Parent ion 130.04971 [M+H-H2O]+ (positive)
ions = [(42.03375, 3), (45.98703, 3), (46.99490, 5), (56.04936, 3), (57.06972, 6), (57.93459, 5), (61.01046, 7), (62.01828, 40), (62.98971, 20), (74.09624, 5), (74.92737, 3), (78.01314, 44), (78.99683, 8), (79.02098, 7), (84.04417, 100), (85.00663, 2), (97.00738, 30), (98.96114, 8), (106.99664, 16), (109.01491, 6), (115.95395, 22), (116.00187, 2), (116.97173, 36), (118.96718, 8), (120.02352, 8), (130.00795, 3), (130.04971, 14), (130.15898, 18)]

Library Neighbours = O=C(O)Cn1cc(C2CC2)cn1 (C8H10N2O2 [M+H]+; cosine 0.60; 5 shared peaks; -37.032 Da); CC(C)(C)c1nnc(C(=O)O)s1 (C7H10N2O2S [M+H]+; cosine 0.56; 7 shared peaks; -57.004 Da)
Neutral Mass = 147.0532
Formula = C5H9NO4
Np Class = Amino acids and Peptides / Small peptides
Smiles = NC(CCC(=O)O)C(=O)O
Reported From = Caenorhabditis elegans, Pisum sativum, Escherichia coli and 22 more
Instrument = Orbitrap ID-X
Collision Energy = 20% (normalized)
